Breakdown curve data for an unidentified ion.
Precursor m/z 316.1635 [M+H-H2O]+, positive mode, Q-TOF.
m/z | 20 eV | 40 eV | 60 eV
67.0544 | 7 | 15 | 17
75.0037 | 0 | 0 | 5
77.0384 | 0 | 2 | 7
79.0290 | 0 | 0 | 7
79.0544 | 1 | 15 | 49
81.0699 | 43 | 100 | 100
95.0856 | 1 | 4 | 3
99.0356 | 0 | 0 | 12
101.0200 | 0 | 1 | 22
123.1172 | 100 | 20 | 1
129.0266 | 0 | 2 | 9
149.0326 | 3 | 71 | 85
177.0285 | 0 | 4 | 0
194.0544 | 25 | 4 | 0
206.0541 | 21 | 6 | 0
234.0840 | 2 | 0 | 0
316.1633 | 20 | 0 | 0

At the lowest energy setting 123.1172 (C9H15+) is the base peak; at the highest, 81.0699 (C6H9+) is.
- Exercise: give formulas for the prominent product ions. 206.0541 C7H7F3N3O+; 194.0544 C6H7F3N3O+; 149.0326 C5H4F3N2+; 123.1172 C9H15+; 99.0356 C4H4FN2+; 81.0699 C6H9+; 79.0544 C6H7+; 67.0544 C5H7+
- Anyone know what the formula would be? C15H22F3N3O2
- Enter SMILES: CC(O)(CNC(=O)Cn1ccc(C(F)(F)F)n1)C1CCCCC1
